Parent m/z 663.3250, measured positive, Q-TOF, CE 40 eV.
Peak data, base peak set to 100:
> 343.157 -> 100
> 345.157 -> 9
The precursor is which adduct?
[2M+Na]+
exact_mass_neutral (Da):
320.1671
Which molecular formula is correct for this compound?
C16H24N4OS
Calculated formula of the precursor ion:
C32H48N8NaO2S2+
Major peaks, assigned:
343.157 C16H24N4NaOS+
